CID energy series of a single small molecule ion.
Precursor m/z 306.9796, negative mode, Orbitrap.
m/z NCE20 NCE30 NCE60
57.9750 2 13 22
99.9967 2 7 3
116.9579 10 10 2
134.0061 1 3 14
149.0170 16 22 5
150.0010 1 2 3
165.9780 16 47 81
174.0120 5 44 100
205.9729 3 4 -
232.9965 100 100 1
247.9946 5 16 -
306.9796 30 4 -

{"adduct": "[M-H]-", "fragments": "165.9780 C7H4NS2-, 134.0061 C7H4NS-, 57.9750 CNS-", "formula": "C11H8N4OS3", "name": "2-(1,3-benzothiazol-2-ylsulfanyl)-N-(1,3,4-thiadiazol-2-yl)acetamide", "smiles": "c1ccc2nc(SCC(=O)Nc3nncs3)sc2c1"}
